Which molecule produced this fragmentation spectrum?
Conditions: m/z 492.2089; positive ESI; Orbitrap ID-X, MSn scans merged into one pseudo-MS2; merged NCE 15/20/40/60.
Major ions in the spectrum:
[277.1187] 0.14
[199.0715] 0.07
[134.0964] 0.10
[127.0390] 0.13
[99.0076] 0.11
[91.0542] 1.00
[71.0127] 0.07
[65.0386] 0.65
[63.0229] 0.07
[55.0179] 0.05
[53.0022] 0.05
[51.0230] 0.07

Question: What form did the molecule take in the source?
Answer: [M+H]+
Question: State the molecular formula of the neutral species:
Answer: C22H29N5O8
Question: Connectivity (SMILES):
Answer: CCOC(=O)C=CC(=O)N(CC(N)=O)NC(=O)C(C)NC(=O)C(C)NC(=O)OCc1ccccc1
